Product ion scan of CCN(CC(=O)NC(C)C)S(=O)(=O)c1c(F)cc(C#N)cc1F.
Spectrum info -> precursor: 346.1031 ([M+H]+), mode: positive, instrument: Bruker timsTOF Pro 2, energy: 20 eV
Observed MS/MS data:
strong (>30%): 259.0355
medium (5-30%): 261.0326 304.0559 346.1038
weak (<5%): 231.0042
Collision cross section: 176.2
